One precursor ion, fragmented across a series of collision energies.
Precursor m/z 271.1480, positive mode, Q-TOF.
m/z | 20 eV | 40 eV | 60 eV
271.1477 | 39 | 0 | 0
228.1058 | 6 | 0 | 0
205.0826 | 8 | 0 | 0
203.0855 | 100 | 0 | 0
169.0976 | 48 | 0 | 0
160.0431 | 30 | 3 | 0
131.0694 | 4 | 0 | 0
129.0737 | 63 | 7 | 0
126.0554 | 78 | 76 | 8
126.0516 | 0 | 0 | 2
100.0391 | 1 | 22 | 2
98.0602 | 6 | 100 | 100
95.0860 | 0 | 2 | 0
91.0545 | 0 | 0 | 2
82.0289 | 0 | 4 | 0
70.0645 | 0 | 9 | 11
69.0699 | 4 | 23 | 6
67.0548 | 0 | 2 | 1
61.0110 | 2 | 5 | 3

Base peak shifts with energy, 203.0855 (C8H15N2O2S+) first, then 98.0602 (C5H8NO+) at the top of the ramp.
Question: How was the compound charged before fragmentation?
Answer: [M+H]+
Question: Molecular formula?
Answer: C13H22N2O2S
Question: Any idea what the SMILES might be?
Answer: CN1CC(C(=O)NCCSC2CCCC2)CC1=O
